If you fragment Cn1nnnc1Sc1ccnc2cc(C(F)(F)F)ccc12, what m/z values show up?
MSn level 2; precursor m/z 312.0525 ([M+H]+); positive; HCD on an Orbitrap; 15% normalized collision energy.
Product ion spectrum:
# peak_mz|relative abundance
83.035|3
225.063|11
226.071|25
229.017|100
243.020|4
252.074|34
255.020|6
284.046|64
312.051|6
